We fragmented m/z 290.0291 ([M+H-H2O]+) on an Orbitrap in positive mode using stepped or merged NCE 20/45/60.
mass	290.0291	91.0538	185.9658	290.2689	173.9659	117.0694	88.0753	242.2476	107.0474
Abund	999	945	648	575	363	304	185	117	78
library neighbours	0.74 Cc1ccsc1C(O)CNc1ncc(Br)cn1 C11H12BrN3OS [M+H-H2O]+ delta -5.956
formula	C13H14BrN3O
fragments	185.9658 C5H5BrN3+; 173.9659 C4H5BrN3+; 117.0694 C9H9+; 107.0474 C5H5N3+; 91.0538 C7H7+
diagnostic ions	91.0538 = benzyl/tropylium
smiles	OC(CNc1ncc(Br)cn1)Cc1ccccc1
